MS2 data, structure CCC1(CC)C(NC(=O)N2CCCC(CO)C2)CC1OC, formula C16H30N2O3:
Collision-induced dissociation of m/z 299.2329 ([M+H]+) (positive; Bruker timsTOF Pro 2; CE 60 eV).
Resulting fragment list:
intermediate | 67.0544 [C5H7+], 70.0657 [C4H8N+], 77.0387 [C6H5+], 96.0809 [C6H10N+]
dominant | 79.0543 [C6H7+], 81.0700 [C6H9+], 98.0967 [C6H12N+], 116.1076 [C6H14NO+]
CCS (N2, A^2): 172.8
